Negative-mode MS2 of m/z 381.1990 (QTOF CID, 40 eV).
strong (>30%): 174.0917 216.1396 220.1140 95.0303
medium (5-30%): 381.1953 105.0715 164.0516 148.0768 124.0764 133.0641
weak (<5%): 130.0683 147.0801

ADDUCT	[M-H]-
FORMULA	C23H27FN2O2
SMILES	Cc1cc(C)cc(C(=O)N2CCCC(C(=O)NC(C)c3cccc(F)c3)C2)c1
